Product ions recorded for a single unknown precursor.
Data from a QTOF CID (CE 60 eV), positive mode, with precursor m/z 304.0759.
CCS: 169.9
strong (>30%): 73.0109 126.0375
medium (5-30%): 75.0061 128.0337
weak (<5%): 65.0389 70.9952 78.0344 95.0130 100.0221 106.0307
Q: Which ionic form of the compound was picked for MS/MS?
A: [M+H]+
Q: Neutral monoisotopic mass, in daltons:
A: 303.0678
Q: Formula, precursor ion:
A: C14H14N3O3S+
Q: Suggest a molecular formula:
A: C14H13N3O3S
Q: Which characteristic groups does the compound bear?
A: amide, furan, thiazole
Q: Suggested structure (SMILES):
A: n1cc(C)sc1C(C)NC(=O)c1cc(-c2ccco2)on1
Q: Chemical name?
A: 5-(furan-2-yl)-N-[1-(5-methyl-1,3-thiazol-2-yl)ethyl]-1,2-oxazole-3-carboxamide
